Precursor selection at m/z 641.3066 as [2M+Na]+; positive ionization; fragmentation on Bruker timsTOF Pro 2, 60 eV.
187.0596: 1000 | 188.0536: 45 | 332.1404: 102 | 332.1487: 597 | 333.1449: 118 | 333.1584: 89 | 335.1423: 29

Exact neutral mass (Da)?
309.1590
Determine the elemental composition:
C17H19N5O
Report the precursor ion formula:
C34H38N10NaO2+
Major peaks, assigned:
332.1487 C17H19N5NaO+, 188.0536 C6H7N5NaO+, 187.0596 C7H8N4NaO+
SMILES:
O=C(NCc1nnc2n1CCC2)N1CC=C(c2ccccc2)C1
